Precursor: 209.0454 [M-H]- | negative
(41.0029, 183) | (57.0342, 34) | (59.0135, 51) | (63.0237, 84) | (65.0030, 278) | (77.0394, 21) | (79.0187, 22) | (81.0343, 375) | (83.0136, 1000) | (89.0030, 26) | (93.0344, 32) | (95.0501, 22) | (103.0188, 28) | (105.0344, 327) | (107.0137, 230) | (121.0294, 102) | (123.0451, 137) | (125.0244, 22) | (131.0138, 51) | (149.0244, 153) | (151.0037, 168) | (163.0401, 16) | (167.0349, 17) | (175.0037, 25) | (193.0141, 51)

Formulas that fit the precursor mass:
C8H12F2O2S (+0.3 ppm), C10H10O5 (-0.7 ppm), C6H6F4N4 (-0.9 ppm), C5H11ClN4O3 (+3.4 ppm), C11H14S2 (-4.8 ppm)
Formula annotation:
C10H10O5
What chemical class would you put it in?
Organooxygen compounds / Carbonyl compounds
SMILES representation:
c1c(O)c(C(C)=O)c(O)c(C(C)=O)c1O
Name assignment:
2,4-Diacetylphloroglucinol
MS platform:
Orbitrap ID-X
Energy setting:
NCE 60
